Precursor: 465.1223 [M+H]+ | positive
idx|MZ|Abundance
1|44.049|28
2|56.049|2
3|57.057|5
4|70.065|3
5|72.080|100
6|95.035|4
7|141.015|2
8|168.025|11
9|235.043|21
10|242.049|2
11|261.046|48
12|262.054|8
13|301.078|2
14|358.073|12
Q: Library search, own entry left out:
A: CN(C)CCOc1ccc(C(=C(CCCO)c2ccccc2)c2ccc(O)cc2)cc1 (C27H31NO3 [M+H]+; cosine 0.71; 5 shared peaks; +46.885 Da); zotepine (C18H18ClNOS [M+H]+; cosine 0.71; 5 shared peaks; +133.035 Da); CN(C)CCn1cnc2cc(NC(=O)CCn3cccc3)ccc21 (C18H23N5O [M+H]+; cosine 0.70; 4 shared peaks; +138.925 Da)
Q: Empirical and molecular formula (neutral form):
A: C18H18ClF5N6O
Q: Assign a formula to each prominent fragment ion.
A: 262.054 C11H6F2N5O+, 72.080 C4H10N+, 57.057 C3H7N+, 44.049 C2H6N+
Q: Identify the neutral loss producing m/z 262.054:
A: C7H13ClF3N
Q: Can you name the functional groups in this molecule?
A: secondary amine; benzene ring; pyrimidine; trifluoromethyl; aryl fluoride; aryl chloride
Q: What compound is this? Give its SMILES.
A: CNCCCOc1cc(F)c(-c2c(Cl)nc3ncnn3c2NC(C)C(F)(F)F)c(F)c1
Q: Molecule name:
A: Cevipabulin
Q: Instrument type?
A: Orbitrap ID-X
Q: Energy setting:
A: NCE 60
